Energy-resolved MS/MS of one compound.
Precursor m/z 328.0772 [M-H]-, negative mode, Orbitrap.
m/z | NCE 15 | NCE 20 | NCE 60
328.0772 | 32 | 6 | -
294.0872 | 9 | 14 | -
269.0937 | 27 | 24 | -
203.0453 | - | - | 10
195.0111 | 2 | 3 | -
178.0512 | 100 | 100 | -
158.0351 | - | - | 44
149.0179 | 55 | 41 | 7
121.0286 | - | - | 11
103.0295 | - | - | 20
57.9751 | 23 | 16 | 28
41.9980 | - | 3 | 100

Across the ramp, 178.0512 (C9H8NO3-) is the base peak at the low end and 41.9980 (CNO-) at the high end.
fragments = 178.0512 C9H8NO3-; 149.0179 C7H5N2S-; 121.0286 C7H5O2-; 57.9751 CNS-; 41.9980 CNO-
formula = C16H15N3O3S
smiles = COC(=O)c1cccc(C(=O)NC(=S)NCc2cccnc2)c1
